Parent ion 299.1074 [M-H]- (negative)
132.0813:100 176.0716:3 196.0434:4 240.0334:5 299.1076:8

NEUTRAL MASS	300.1144
CANDIDATE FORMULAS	C13H20N2O4S (+1.0 ppm), C14H13FN6O (+4.0 ppm), C11H25O5PS (-4.5 ppm), C15H21ClO4 (+6.1 ppm), C12H23F2O2PS (+7.4 ppm); 45 CHNOPSFCl formulas within 10 ppm
FORMULA	C13H20N2O4S
FRAGMENTS	240.0334 C10H10NO4S-; 196.0434 C9H10NO2S-; 132.0813 C9H10N-
RDBE	5
GROUPS	carboxylic acid; aniline nitrogen; sulfonamide; benzene ring
SMILES	CCN(C)S(=O)(=O)Nc1ccc(C(C)CC(=O)O)cc1
INSTRUMENT	Bruker timsTOF Pro 2
COLLISION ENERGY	20 eV
CCS	171.6
